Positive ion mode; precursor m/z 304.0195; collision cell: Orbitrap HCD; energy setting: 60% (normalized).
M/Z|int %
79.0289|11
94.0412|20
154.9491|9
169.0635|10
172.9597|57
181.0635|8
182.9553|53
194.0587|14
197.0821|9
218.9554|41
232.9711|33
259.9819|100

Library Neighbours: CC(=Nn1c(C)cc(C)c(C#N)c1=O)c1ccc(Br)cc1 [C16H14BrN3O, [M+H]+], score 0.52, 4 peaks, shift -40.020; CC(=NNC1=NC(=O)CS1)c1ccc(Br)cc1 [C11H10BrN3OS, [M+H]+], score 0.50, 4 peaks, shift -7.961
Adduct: [M+H]+
Formula: C12H10BrN5
Fragments: 197.0821 C11H9N4+; 194.0587 C11H6N4+; 154.9491 C6H4Br+
Groups: benzene ring, pyrazole, pyrimidine, aryl bromide
Smiles: CNc1ncnc2c1cnn2-c1cccc(Br)c1
